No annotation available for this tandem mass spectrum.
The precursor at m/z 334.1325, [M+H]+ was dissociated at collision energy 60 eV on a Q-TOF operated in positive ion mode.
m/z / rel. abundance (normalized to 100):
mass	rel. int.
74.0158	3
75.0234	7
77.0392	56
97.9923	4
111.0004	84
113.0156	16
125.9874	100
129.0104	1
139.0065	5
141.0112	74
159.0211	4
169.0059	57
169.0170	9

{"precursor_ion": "C17H21ClN3O2+", "formula": "C17H20ClN3O2", "rdbe": "9", "smiles": "c1cc(C(=O)N2CCC(Cc3ncc[nH]3)CC2)cc(OC)c1Cl"}
